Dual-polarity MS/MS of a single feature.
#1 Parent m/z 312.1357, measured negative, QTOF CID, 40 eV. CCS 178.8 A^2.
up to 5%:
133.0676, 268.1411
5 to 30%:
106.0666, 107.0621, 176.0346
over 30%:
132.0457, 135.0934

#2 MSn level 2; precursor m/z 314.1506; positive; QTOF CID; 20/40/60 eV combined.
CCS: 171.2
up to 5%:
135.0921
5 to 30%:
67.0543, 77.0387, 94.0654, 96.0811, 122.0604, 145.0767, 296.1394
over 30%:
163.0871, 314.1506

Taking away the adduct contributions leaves 313.1430 from 312.1357 as [M-H]-, 313.1433 from 314.1506 as [M+H]+.
1. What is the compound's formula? C17H19N3O3
2. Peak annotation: from the [M+H]+ precursor, 296.1394 C17H18N3O2+; 163.0871 C9H11N2O+; 145.0767 C9H9N2+; 122.0604 C7H8NO+; 94.0654 C6H8N+
3. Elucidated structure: n1c(C)ncc(C(=O)Nc2cc(C(=O)O)ccc2C)c1C(C)C
